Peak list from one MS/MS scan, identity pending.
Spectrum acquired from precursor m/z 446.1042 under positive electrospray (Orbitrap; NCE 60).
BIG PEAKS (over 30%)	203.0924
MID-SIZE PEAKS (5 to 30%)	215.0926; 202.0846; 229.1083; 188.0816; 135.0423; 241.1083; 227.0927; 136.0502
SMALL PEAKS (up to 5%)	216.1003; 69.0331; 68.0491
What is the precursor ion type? [M+H]+
Assigned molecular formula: C20H20ClN5O3S
Structural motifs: aniline nitrogen, sulfonamide, benzene ring, pyridine, piperazine, aryl chloride
What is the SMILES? O=S(=O)(c1cccc(Cl)c1)N1CCN(c2ccc(-c3noc(C4CC4)n3)cn2)CC1
